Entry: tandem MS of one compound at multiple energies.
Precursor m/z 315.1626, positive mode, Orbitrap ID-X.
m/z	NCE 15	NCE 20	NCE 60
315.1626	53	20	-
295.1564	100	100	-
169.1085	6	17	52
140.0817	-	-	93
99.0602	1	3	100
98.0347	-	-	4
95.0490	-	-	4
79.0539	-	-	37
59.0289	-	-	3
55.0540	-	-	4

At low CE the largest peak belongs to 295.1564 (C14H20FN4O2+); by high CE, 99.0602 (C6H8F+) is largest.
1. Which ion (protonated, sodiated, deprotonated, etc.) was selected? [M+H]+
2. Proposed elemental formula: C14H20F2N4O2
3. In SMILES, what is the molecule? O=C(C1CCC(F)(F)CC1)N1CCCC(c2nc(=O)[nH][nH]2)C1
